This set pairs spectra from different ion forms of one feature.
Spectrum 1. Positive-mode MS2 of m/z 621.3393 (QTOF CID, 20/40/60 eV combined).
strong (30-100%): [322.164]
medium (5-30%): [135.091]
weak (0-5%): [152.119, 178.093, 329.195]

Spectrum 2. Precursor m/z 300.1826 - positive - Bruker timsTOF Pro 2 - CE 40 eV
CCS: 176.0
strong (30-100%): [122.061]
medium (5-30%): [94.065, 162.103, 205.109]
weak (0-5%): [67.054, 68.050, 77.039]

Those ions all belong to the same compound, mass 299.1750 from 621.3393 as [2M+Na]+; 299.1753 from 300.1826 as [M+H]+.
FORMULA	C16H21N5O
FRAGMENTS	from the [M+H]+ precursor, 205.109 C10H13N4O+; 162.103 C9H12N3+; 122.061 C7H8NO+; 94.065 C6H8N+
SMILES	Cc1ccc(C(=O)NCc2nnc(C3CC3)n2C2CC2)n1C
